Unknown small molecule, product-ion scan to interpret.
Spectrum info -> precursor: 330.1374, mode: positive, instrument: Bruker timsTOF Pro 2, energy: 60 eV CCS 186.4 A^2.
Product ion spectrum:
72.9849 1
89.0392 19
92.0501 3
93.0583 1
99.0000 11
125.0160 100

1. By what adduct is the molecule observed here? [M+H]+
2. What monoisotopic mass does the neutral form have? 329.1295
3. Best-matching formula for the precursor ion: C18H21ClN3O+
4. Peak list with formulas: 125.0160 C7H6Cl+; 89.0392 C7H5+
5. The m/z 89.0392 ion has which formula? C7H5+
6. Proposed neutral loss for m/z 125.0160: C11H15N3O
7. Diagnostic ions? 125.0160 = chlorobenzyl
8. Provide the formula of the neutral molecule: C18H20ClN3O
9. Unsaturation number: 10
10. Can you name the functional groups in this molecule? amide; tertiary amine; benzene ring; pyridine; piperazine; aryl chloride
11. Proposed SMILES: c1(C)cnccc1C(=O)N1CCN(Cc2ccc(Cl)cc2)CC1
12. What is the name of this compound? 1-[(4-chlorophenyl)methyl]-4-(3-methylpyridine-4-carbonyl)piperazine
